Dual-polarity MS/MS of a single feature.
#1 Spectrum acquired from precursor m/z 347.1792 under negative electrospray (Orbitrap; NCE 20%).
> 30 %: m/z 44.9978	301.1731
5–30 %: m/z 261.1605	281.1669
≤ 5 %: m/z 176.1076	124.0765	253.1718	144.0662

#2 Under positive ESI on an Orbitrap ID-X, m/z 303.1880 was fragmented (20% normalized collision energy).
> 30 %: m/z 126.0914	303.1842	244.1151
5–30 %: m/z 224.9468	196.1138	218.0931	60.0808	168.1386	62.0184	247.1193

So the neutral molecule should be 302.1810 from 347.1792 as [M+HCOO]-; 302.1807 from 303.1880 as [M+H]+.
Elemental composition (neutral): C15H24F2N2O2
Fragment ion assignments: from the [M+H]+ precursor, 244.1151 C12H16F2NO2+; 196.1138 C11H15FNO+; 168.1386 C10H18NO+; 126.0914 C7H12NO+; 60.0808 C3H10N+
Proposed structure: CC(C)NC(=O)C1CCCC(NC(=O)C2C(C)C2(F)F)C1
